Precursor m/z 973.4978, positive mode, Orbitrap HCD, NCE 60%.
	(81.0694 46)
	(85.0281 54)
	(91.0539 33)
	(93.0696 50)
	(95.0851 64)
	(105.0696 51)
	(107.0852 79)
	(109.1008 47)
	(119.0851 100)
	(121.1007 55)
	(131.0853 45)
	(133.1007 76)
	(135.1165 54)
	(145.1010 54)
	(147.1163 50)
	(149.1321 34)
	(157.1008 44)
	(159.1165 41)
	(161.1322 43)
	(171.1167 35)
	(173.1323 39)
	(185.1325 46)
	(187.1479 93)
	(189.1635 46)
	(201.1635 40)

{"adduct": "[M+H]+", "formula": "C48H76O20", "np_class": "Terpenoids; Triterpenoids; Lupane triterpenoids", "smiles": "C=C(C)C1CCC2(C(=O)OC3OC(COC4OC(CO)C(OC5OC(C)C(O)C(O)C5O)C(O)C4O)C(O)C(O)C3O)CCC3(C)C(CC(O)C4C5(C)C(CC(=O)O)OC(C)(C)C5CCC43C)C12", "name": "Isochiisanoside", "reported_from": "Eleutherococcus divaricatus, Eleutherococcus sessiliflorus and 1 more"}
